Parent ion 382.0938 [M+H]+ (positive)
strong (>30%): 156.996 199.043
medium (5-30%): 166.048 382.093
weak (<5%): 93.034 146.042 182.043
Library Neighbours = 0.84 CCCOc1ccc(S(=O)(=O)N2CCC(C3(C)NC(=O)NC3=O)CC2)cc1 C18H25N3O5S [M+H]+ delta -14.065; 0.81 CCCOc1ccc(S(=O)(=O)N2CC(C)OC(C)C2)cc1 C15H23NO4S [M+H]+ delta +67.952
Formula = C15H18F3NO5S
Groups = carboxylic acid, sulfonamide, benzene ring, pyrrolidine, trifluoromethyl
Smiles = CC(C)Oc1ccc(S(=O)(=O)N2CCC(C(=O)O)(C(F)(F)F)C2)cc1
Instrument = Bruker timsTOF Pro 2
Collision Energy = 20 eV
Ccs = 191.2
